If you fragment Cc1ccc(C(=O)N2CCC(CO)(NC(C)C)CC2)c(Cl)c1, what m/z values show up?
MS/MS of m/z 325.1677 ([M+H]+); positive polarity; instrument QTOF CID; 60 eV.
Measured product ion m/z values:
89.0392:164 96.0818:32 99.0001:91 125.0160:888 153.0113:999
